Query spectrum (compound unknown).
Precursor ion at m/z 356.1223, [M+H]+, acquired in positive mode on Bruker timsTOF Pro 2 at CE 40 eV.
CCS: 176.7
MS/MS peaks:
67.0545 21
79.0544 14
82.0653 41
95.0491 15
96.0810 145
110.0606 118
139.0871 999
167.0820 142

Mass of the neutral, [M+H]+ basis: 356.1223 - 1.0073 = 355.1150 Da
Within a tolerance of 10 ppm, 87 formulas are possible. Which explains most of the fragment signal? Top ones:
C11H14FN9O4 -0.7 ppm, 100%
C16H16F3N3O3 +1.8 ppm, 100%
C14H13N9O3 +2.5 ppm, 100%
Candidates C16H16F3N3O3 and C14H13N9O3 explain the spectrum equally; C16H16F3N3O3 is correct (+1.8 ppm, RDBE 9).
Assigned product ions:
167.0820 C8H11N2O2+, loss of C8H6F3NO
139.0871 C7H11N2O+, loss of C9H6F3NO2
110.0606 C6H8NO+, loss of C10H9F3N2O2
96.0810 C6H10N+, loss of C10H7F3N2O3
82.0653 C5H8N+, loss of C11H9F3N2O3
For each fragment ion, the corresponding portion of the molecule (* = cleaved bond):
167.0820 *CN1C(=O)NC2(CCCC2)C1=O
82.0653 *NC1(*)CCCC1
Formula C16H16F3N3O3 - structure O=C(CN1C(=O)NC2(CCCC2)C1=O)Nc1ccccc1C(F)(F)F.
